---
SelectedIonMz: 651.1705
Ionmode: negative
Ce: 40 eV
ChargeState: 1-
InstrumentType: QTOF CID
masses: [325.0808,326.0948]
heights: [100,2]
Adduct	[2M-H]-
Neutral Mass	326.0878
Precursor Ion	C30H25F6N4O6-
Fragments	325.0808 C15H12F3N2O3-
Formula	C15H13F3N2O3
Rdbe	9
Groups	amide; phenol; benzene ring; pyridine; aryl fluoride
Name	N-{[6-(2,2-difluoroethoxy)pyridin-2-yl]methyl}-2-fluoro-4-hydroxybenzamide
Smiles	O=C(NCc1cccc(OCC(F)F)n1)c1ccc(O)cc1F
